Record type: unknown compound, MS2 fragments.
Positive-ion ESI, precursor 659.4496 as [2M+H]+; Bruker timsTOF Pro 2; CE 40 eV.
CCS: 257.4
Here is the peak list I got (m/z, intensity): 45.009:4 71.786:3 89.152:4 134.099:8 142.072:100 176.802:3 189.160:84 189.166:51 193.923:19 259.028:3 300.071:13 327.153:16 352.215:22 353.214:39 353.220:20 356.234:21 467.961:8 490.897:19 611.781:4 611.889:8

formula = C18H27N5O
smiles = CC(C)Cc1ccc(C(NC(=O)Nc2ncn(C)n2)C(C)C)cc1
